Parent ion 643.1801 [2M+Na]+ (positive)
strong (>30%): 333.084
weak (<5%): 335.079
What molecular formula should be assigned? C15H16F2N2OS. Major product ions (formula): 333.084 C15H16F2N2NaOS+. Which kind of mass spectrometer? Bruker timsTOF Pro 2. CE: 20 eV. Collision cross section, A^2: 240.9.
